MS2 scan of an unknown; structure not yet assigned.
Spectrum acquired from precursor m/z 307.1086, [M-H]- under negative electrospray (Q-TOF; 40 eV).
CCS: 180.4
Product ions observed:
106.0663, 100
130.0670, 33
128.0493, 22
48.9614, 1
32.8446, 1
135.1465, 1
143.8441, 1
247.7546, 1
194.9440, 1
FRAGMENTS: 130.0670 C9H8N-, 128.0493 C9H6N-, 106.0663 C7H8N-
FORMULA: C18H16N2O3
RDBE: 12
SMILES: O=C(O)Cc1cccc(NC(=O)Cc2c[nH]c3ccccc23)c1
NAME: 2-{3-[2-(1H-indol-3-yl)acetamido]phenyl}acetic acid
